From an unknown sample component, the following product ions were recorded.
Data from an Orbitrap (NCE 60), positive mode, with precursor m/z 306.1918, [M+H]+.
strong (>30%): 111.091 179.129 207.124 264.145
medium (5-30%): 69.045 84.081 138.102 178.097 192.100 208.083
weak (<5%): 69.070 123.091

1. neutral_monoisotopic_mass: 305.1852
2. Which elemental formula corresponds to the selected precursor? C15H24N5O2+
3. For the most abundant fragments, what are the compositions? 264.145 C12H18N5O2+, 208.083 C8H10N5O2+, 192.100 C9H12N4O+, 179.129 C9H15N4+, 84.081 C5H10N+
4. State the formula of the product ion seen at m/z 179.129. C9H15N4+
5. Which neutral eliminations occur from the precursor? C3H6 (propene) to 264.145
6. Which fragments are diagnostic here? 84.081 = tetrahydropyridinium (piperidine type)
7. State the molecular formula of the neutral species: C15H23N5O2
8. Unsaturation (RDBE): 7
9. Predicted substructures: aniline nitrogen; piperidine; imidazole; pyrimidine
10. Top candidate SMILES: CC(C)n1c(N2CCCCC2)nc2c1c(=O)n(C)c(=O)n2C
11. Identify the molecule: 7-isopropyl-1,3-dimethyl-8-(1-piperidinyl)-3,7-dihydro-1H-purine-2,6-dione
